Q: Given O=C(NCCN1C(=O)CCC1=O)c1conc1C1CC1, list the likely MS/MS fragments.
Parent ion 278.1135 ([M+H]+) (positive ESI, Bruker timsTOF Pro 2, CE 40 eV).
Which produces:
68.014=29, 78.034=3, 80.050=15, 96.009=7
98.062=7, 108.046=100, 125.072=13, 126.055=31
136.040=21, 143.082=5
